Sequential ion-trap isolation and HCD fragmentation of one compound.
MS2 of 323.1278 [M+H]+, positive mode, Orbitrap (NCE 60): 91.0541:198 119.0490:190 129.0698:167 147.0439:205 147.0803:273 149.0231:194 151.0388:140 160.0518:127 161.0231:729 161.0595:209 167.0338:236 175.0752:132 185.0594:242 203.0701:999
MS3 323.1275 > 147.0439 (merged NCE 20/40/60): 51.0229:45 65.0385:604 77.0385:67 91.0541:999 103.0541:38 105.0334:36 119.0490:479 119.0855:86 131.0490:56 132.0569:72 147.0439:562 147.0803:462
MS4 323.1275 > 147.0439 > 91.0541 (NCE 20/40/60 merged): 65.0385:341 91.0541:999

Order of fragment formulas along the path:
C20H19O4+ -(C11H12O2)-> C9H7O2+ -(C2O2)-> C7H7+
- Formula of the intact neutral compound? C20H18O4
- Which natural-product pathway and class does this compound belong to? Shikimates and Phenylpropanoids; Flavonoids; Chalcones
- Compound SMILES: CC1(C)C=Cc2c(ccc(C(=O)C=Cc3ccc(O)cc3)c2O)O1
- What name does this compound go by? Isobavachromene
